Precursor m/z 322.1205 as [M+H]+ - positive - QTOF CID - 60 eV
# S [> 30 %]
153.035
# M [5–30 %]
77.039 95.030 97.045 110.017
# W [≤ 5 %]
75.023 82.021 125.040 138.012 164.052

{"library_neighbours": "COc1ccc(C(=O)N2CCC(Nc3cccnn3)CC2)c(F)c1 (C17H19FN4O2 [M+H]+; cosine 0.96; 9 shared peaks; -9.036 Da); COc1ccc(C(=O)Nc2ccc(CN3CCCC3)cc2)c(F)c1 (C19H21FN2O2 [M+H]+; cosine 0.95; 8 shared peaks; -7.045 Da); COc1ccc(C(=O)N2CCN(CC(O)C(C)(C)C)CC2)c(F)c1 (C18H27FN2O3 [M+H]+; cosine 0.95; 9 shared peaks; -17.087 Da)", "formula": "C15H16FN3O4", "fragments": "153.035 C8H6FO2+; 125.040 C7H6FO+; 97.045 C6H6F+; 95.030 C6H4F+; 77.039 C6H5+", "diagnostic_ions": "77.039 = phenyl", "smiles": "COc1ccc(C(=O)Nc2cnn(C(C)(C)C(=O)O)c2)c(F)c1"}
